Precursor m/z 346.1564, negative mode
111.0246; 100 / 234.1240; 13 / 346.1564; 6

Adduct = [M-H]-
Neutral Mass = 347.1645
Formula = C18H22FN3O3
Fragments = 234.1240 C12H16N3O2-; 111.0246 C6H4FO-
Groups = amide, alcohol, benzene ring, imidazole, aryl fluoride
Smiles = O=C(CCOc1ccccc1F)NC1CC(Cn2ccnc2)CC1O
Instrument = Orbitrap ID-X
Collision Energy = 15% (normalized)
